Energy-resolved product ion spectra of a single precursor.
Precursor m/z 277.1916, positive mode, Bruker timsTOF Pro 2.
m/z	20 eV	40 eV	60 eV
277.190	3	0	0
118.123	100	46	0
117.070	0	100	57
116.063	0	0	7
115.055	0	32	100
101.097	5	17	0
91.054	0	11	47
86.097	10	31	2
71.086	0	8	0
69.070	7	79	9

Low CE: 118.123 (C6H16NO+) most intense. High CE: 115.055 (C9H7+) most intense.
{"adduct": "[M+H]+", "fragments": "118.123 C6H16NO+, 117.070 C9H9+, 115.055 C9H7+, 101.097 C6H13O+, 91.054 C7H7+, 86.097 C5H12N+, 69.070 C5H9+", "formula": "C16H24N2O2", "smiles": "COCC(NC(=O)NC1Cc2ccccc2C1)C(C)C", "name": "1-(2,3-dihydro-1H-inden-2-yl)-3-(1-methoxy-3-methylbutan-2-yl)urea"}
